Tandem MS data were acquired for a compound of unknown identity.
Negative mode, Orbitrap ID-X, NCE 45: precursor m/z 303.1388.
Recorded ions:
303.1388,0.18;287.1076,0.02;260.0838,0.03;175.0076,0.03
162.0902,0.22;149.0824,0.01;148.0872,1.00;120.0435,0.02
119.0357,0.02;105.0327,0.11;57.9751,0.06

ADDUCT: [M-H]-
NEUTRAL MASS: 304.1470
PRECURSOR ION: C14H19N6S-
FORMULA: C14H20N6S
RDBE: 8
GROUPS: pyrazole
SMILES: CC(C)Cc1cc(-c2nn3c(C(C)(C)C)nnc3s2)n[nH]1
